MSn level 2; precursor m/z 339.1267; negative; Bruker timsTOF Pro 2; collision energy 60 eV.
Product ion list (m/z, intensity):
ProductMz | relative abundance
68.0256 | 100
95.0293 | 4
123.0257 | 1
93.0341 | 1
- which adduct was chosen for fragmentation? [M-H]-
- Molecular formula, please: C18H17FN4O2
- What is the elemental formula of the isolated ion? C18H16FN4O2-
- Assign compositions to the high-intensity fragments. 95.0293 C6H4F-; 68.0256 C2H2N3-
- Which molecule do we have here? 5-fluoro-2-methoxy-N-[1-phenyl-2-(1H-1,2,4-triazol-1-yl)ethyl]benzamide
- Molecular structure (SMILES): COc1ccc(F)cc1C(=O)NC(Cn1cncn1)c1ccccc1
